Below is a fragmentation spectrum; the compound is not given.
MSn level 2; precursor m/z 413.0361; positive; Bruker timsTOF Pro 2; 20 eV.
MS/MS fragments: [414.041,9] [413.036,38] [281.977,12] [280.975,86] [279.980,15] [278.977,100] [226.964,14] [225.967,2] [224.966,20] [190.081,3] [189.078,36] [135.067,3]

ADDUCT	[M+H]+
NEUTRAL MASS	412.0283
FORMULA	C17H13BrN6O2
RDBE	14
SMILES	O=C(CCn1cnc2ccc(Br)cc2c1=O)Nc1ccc2[nH]nnc2c1
NAME	N-(1H-1,2,3-benzotriazol-5-yl)-3-(6-bromo-4-oxo-3,4-dihydroquinazolin-3-yl)propanamide
